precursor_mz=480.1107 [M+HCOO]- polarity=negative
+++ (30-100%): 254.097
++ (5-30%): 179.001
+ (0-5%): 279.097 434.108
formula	C19H22ClN5O3S
precursor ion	C20H23ClN5O5S-
fragments	434.108 C19H21ClN5O3S-; 254.097 C11H16N3O2S-; 179.001 C8H4ClN2O-
smiles	O=C(CN1CCN(C(=O)CSc2nnc(-c3ccccc3Cl)o2)CC1)NC1CC1
instrument	Bruker timsTOF Pro 2
collision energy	20 eV
ccs	208.9
